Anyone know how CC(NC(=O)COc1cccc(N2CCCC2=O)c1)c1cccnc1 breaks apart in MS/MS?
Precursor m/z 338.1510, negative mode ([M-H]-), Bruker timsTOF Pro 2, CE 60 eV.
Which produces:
m/z 78.0349 (2) <C5H4N->
m/z 107.0378 (6) <C6H5NO->
m/z 108.0456 (14) <C6H6NO->
m/z 120.0454 (11) <C7H6NO->
m/z 130.0654 (3) <C9H8N->
m/z 131.0377 (3) <C8H5NO->
m/z 132.0450 (9) <C8H6NO->
m/z 133.0672 (3) <C9H9O->
m/z 134.0610 (4) <C8H8NO->
m/z 148.0401 (5) <C8H6NO2->
m/z 148.0770 (8) <C9H10NO->
m/z 158.0611 (12) <C10H8NO->
m/z 176.0720 (100) <C10H10NO2->
